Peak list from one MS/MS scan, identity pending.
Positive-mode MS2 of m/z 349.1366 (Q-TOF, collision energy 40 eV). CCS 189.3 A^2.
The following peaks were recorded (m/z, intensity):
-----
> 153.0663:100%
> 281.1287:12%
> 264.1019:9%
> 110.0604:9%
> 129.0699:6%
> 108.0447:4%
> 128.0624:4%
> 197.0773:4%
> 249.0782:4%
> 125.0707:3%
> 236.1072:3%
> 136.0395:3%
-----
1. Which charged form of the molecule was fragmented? [M+H]+
2. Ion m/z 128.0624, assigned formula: C10H8+
3. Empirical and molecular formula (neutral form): C18H18F2N2O3
4. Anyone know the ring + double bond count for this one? 10
5. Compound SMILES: Cn1ccc(C(=O)NC2CCCc3cc(OC(F)F)ccc32)cc1=O
6. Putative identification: N-[6-(difluoromethoxy)-1,2,3,4-tetrahydronaphthalen-1-yl]-1-methyl-2-oxo-1,2-dihydropyridine-4-carboxamide
